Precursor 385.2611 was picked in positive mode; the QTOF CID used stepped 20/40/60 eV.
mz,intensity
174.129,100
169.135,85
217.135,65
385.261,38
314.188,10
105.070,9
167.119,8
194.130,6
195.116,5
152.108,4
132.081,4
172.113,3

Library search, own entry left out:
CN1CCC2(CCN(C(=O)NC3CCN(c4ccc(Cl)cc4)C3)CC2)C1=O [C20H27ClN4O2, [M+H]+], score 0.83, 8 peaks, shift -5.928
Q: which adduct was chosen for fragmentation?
[M+H]+
Formula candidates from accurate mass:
C22H32N4O2 (+3.4 ppm), C17H38FN2O4P (-3.9 ppm), C19H36ClF3N2 (+5.0 ppm), C14H31F3N8O (-9.0 ppm); 36 CHNOPSFCl formulas within 10 ppm
What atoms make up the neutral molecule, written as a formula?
C22H32N4O2
Ring/double-bond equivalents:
9
What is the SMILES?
CN1CCC2(CCN(C(=O)NC(CN3CCCC3)c3ccccc3)CC2)C1=O
